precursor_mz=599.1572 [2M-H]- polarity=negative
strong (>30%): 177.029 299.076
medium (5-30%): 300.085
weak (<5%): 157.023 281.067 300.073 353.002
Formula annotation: C12H11F3N4O2. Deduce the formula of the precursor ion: C24H21F6N8O4-. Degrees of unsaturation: 8. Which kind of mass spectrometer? Bruker timsTOF Pro 2. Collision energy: 40 eV. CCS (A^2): 235.2.
